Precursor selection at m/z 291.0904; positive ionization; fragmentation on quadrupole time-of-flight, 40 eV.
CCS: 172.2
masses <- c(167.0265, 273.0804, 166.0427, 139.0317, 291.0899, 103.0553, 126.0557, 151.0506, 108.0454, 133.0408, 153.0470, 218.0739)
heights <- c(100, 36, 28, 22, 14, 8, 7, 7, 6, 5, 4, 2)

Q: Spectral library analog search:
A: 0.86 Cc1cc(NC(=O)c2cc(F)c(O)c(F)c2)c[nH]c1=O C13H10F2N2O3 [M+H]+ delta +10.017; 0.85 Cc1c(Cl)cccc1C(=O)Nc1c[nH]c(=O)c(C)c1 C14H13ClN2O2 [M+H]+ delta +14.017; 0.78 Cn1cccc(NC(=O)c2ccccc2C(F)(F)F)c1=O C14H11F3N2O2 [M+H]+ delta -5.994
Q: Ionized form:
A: [M+H]+
Q: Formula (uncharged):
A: C15H15ClN2O2
Q: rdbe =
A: 9
Q: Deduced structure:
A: Cc1cc(Cl)c(C(=O)Nc2c[nH]c(=O)c(C)c2)cc1C
